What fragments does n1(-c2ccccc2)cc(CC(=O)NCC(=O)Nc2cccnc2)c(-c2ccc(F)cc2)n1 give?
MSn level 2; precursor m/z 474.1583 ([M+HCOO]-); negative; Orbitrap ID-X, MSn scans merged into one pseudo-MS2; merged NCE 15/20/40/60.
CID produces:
1) 93.046	35 (C5H5N2-)
2) 150.067	100 (C7H8N3O-)
3) 334.100	7 (C19H13FN3O2-)
4) 428.153	53 (C24H19FN5O2-)
